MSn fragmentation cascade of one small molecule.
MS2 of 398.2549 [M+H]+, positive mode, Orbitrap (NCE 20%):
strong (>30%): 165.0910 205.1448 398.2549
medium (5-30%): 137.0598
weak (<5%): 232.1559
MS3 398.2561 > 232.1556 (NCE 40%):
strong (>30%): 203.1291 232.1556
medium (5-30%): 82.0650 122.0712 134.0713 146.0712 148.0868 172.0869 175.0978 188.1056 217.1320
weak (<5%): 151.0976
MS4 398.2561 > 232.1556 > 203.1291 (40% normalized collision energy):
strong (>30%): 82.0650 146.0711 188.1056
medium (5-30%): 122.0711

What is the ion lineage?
C22H32N5O2+ -(C10H14O2)-> C12H18N5+ -(CH3N)-> C11H15N4+
Which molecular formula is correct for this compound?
C22H31N5O2
Molecule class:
Diazinanes / Piperazines
Structure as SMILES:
CCOc1ccc(CN2CCc3nc(N4CCN(C)CC4)ncc3C2)cc1OC
Any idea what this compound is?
1-{6-[(4-ETHOXY-3-METHOXYPHENYL)METHYL]-5H,6H,7H,8H-PYRIDO[4,3-D]PYRIMIDIN-2-YL}-4-METHYLPIPERAZINE
